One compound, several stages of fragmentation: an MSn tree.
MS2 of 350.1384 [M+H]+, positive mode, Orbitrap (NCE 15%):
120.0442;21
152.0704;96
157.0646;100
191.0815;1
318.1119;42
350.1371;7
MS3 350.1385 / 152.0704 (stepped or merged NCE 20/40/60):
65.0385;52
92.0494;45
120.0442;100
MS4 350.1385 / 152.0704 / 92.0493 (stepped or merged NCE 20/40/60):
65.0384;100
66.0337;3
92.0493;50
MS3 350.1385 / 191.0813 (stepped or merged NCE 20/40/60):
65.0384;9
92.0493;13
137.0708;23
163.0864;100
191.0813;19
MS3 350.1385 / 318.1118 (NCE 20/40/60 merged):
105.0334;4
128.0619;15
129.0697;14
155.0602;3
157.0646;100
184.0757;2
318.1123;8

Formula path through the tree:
C21H20NO4+, minus C13H10O2 gives C8H10NO2+, minus C2H4O2 gives C6H6N+
C21H20NO4+, minus CH4O gives C20H16NO3+
Formula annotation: C21H19NO4
Propose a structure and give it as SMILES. c1(-c2ccccc2)ccc(CCC(=O)Nc2ccccc2C(=O)OC)o1
